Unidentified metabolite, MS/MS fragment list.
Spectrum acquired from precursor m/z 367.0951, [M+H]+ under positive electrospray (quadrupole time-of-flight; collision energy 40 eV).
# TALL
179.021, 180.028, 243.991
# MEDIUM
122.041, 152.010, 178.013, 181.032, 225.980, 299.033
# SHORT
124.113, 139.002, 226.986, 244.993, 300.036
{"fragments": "299.033 C12H12FN2O2S2+, 243.991 C9H7FNO2S2+, 180.028 C9H7FNS+", "formula": "C17H19FN2O2S2", "rdbe": "9", "groups": "sulfonamide; benzene ring; thiazole; aryl fluoride", "smiles": "O=S(=O)(c1csc(-c2ccc(F)cc2)n1)N(C1CCCC1)C1CC1"}
